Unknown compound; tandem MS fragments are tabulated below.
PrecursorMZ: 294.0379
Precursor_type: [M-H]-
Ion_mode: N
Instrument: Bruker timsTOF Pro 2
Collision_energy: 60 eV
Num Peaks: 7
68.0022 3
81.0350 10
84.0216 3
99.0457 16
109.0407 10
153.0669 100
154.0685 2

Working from [M-H]-: M = 294.0379 + 1.0073 = 295.0452 Da.
59 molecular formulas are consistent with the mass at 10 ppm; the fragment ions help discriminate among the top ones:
C8H10FN3O8 -0.1 ppm, 100%
C12H13N3O2S2 +0.9 ppm, 100%
C9H9ClF3N5O +1.4 ppm, 100%
Although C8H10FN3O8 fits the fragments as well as C12H13N3O2S2 does, the formula is C12H13N3O2S2 (+0.9 ppm, RDBE 8).
Given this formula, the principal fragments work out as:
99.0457 C5H7O2-, loss of C7H5N3S2
81.0350 C5H5O-, loss of C7H7N3OS2
Annotation: CC1CC(C(=O)Nc2nc(-c3ccsc3)ns2)CO1, C12H13N3O2S2
The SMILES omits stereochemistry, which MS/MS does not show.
